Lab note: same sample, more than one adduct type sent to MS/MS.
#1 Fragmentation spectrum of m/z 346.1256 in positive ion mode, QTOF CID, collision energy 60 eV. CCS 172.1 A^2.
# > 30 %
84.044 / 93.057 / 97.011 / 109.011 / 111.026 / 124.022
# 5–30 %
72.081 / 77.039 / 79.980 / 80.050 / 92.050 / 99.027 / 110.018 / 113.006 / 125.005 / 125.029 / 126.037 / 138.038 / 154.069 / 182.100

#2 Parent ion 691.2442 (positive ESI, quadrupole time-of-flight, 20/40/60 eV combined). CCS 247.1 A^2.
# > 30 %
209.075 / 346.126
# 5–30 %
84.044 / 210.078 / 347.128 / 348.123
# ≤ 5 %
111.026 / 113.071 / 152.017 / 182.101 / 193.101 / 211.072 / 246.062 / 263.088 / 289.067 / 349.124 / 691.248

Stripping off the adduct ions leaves 345.1183 from 346.1256 as [M+H]+, 345.1185 from 691.2442 as [2M+H]+.
Formula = C14H23N3O3S2
Fragments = from the [2M+H]+ precursor, 346.126 C14H24N3O3S2+; 209.075 C10H13N2OS+; 84.044 C4H6NO+
Smiles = CCN(CC)S(=O)(=O)c1ccc(CCNC(=O)N2CCC2)s1
